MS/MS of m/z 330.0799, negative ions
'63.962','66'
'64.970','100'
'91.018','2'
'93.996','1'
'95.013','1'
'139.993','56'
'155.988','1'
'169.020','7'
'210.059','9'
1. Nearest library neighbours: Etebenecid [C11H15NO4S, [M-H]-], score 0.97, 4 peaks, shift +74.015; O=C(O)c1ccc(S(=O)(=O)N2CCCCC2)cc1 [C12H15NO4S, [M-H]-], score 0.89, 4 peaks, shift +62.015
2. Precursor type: [M-H]-
3. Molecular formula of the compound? C17H17NO4S
4. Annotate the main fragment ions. 139.993 C6H4O2S-, 64.970 HO2S-, 63.962 O2S-
5. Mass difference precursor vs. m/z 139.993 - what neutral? C11H12NO2
6. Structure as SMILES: CN(C1CCc2ccccc21)S(=O)(=O)c1ccc(C(=O)O)cc1
7. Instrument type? Orbitrap ID-X
8. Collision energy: NCE 60
